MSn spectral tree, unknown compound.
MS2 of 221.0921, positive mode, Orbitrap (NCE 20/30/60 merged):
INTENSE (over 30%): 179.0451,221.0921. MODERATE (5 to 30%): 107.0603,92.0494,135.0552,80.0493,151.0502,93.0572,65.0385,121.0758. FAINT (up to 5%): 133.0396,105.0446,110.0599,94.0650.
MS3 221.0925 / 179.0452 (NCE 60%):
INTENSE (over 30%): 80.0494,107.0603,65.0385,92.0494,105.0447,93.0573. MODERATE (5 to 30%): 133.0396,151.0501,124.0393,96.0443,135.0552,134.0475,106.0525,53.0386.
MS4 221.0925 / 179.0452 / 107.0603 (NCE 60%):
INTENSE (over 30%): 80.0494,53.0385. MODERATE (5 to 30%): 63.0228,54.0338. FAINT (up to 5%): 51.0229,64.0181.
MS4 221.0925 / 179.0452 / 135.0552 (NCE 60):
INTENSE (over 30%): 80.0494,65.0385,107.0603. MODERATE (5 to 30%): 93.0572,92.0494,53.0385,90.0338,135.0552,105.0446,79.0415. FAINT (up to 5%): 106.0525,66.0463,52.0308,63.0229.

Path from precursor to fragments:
C11H13N2O3+, minus C3H6 gives C8H7N2O3+, minus C2O3 gives C6H7N2+
C11H13N2O3+, minus C3H6 gives C8H7N2O3+, minus CO2 gives C7H7N2O+
adduct: [M+H]+
formula: C11H12N2O3
smiles: CC(C)n1c(=O)[nH]c2ccc(C(=O)O)cc21
